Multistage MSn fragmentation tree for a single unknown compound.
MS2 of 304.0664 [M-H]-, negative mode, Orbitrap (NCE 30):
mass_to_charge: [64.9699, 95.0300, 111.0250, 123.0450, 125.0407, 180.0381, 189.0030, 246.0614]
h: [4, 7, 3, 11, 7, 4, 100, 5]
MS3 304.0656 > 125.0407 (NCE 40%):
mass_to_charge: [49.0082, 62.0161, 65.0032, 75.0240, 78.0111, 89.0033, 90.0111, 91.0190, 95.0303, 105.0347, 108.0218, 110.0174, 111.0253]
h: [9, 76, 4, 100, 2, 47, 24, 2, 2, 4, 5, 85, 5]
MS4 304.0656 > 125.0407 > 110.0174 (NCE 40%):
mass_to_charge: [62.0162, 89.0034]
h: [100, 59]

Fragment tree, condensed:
C12H15FNO5S- -(C5H9NO4S)-> C7H6FO- -(CH3)-> C6H3FO-
Chemical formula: C12H16FNO5S. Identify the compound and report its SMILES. CCCN(CC(=O)O)S(=O)(=O)c1ccc(OC)c(F)c1.
